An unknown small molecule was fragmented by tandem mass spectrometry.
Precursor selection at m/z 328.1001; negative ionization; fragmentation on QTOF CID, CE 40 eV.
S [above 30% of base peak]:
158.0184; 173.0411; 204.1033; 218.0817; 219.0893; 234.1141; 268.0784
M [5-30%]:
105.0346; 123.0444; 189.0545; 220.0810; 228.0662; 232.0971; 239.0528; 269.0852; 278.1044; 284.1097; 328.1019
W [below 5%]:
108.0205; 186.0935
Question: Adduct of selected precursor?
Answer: [M-H]-
Question: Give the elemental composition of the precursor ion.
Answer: C15H16F2NO5-
Question: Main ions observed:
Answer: 268.0784 C13H12F2NO3-, 234.1141 C13H16NO3-, 219.0893 C12H13NO3-, 218.0817 C12H12NO3-, 158.0184 C7H4F2O2-
Question: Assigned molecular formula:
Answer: C15H17F2NO5
Question: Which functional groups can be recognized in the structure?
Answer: carboxylic acid, amide, methoxy, benzene ring, piperidine
Question: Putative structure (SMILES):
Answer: COc1cc(C(=O)N2CCC(C(=O)O)CC2)ccc1OC(F)F
